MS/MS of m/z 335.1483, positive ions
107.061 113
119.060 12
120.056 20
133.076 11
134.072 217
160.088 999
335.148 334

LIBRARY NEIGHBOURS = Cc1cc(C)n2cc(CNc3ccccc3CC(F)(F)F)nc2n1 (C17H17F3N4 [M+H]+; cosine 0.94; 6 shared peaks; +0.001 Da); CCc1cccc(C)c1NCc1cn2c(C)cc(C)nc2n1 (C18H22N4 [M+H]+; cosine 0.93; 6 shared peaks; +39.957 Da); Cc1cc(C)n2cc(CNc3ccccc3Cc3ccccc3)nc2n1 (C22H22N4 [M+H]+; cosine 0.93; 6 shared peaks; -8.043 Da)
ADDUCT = [M+H]+
FORMULA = C17H17F3N4
FRAGMENTS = 160.088 C9H10N3+; 134.072 C7H8N3+
SMILES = Cc1cc(C)n2cc(CNc3cccc(CC(F)(F)F)c3)nc2n1
INSTRUMENT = Bruker timsTOF Pro 2
COLLISION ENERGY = stepped 20/40/60 eV
CCS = 169.8
